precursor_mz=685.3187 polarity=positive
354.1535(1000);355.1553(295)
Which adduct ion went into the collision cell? [2M+Na]+. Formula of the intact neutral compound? C16H21N5O3. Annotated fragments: 354.1535 C16H21N5NaO3+. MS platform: Bruker timsTOF Pro 2. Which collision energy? 20 eV. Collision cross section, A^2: 253.5.
